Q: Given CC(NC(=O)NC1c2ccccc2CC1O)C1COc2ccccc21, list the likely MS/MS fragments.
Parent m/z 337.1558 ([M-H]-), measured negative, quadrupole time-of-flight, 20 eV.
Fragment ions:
**strong, >30%** 130.0667 319.1447
**medium, 5-30%** 131.0623 148.0745 162.0925 320.1499 337.1576
**weak, <5%** 174.0575
